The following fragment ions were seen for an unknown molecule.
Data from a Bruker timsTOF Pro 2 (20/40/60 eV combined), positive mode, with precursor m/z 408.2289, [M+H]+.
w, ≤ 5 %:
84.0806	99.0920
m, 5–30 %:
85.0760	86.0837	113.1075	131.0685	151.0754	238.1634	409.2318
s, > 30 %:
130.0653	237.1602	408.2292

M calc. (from [M+H]+): 408.2289 - 1.0073 = 407.2216 Da
Against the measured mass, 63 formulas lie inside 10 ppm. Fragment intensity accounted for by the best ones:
C21H30FN3O4 -1.0 ppm, 85%
C24H29N3O3 +1.8 ppm, 85%
C18H30N7O2P +4.3 ppm, 85%
C17H26FN9O2 +5.6 ppm, 85%
Candidate C24H29N3O3 preferred (+1.8 ppm, RDBE 12); candidates such as C21H30FN3O4 achieve the same coverage only with more heteroatom kinds.
Subformula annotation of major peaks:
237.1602 C13H21N2O2+, loss of C11H9NO
151.0754 C9H11O2+, loss of C15H19N3O
130.0653 C9H8N+, loss of C15H22N2O3; indolylmethyl (quinolinium)
113.1075 C6H13N2+, loss of C18H17NO3
99.0920 C5H11N2+, loss of C19H19NO3
86.0837 C4H10N2+, loss of C20H20NO3
85.0760 C4H9N2+, loss of C20H21NO3
84.0806 C5H10N+, loss of C19H20N2O3
Q: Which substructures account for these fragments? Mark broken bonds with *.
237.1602 *N1CCN(CCOc2ccc(OC)cc2)CC1
151.0754 *CCOc1ccc(OC)cc1
130.0653 *Cc1c[nH]c2ccccc12
113.1075 *CCN1CCN(*)CC1
Structure: c1cccc2c(CCC(=O)N3CCN(CCOc4ccc(OC)cc4)CC3)c[nH]c12 (C24H29N3O3).
